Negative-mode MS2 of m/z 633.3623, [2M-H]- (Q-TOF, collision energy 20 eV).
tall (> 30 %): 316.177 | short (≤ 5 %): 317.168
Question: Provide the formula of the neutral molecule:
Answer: C16H23N5O2
Question: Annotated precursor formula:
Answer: C32H45N10O4-
